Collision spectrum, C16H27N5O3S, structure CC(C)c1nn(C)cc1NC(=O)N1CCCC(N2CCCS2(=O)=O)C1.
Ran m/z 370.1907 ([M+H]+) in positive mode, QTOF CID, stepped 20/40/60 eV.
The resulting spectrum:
tall: 370.192 / 166.098 / 124.051
medium: 205.101 / 84.081 / 231.081
short: 139.087 / 167.119
Ion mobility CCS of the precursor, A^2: 186.9
